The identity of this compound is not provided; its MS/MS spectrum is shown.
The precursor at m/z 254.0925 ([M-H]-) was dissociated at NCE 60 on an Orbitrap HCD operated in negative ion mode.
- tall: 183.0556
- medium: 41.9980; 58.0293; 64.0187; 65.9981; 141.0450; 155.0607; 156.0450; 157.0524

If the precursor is [M-H]-, then M = 254.0925 + 1.0073 = 255.0998 Da.
Candidate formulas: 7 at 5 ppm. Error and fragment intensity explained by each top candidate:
C9H14ClN7 -0.6 ppm, 58%
C9H13F4N3O +1.2 ppm, 27%
C7H10FN9O +2.1 ppm, 92%
C14H13N3O2 -3.9 ppm, 100%
Formula C14H13N3O2 matches the most product ion signal (-3.9 ppm, 10 rings plus double bonds).
Major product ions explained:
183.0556 C11H7N2O-, loss of C3H5NO
157.0524 C10H7NO-, loss of C4H5N2O
156.0450 C10H6NO-, loss of C4H6N2O
155.0607 C10H7N2-, loss of C4H5NO2
141.0450 C9H5N2-, loss of C5H7NO2
65.9981 C3NO-, loss of C11H12N2O
64.0187 C4H2N-, loss of C10H10N2O2
58.0293 C2H4NO-, loss of C12H8N2O
41.9980 CNO-, loss of C13H12N2O; cyanate
Annotated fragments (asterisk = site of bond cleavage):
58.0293 *N(*)C(C)=O
The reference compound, CC(=O)N1CC(C#N)C2(C1)C(=O)Nc1ccccc12, has the formula C14H13N3O2.
